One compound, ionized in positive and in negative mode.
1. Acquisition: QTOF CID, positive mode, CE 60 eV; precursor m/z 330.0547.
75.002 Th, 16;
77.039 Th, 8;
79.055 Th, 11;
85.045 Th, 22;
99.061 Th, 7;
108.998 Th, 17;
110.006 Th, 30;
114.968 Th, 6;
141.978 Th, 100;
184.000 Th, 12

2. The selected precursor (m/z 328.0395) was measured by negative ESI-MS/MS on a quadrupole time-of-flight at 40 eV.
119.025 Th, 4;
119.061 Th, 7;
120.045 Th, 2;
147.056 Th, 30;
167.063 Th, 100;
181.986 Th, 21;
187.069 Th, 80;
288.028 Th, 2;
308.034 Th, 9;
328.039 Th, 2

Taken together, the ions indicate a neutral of 329.0474 from 330.0547 as [M+H]+, 329.0468 from 328.0395 as [M-H]-.
What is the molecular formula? C13H13F2N3OS2. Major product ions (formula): from the [M-H]- precursor, 308.034 C13H11FN3OS2-, 181.986 C6H4N3S2-. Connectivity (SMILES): O=C(CC1CCCC1(F)F)Nc1nc(-c2ccsc2)ns1.
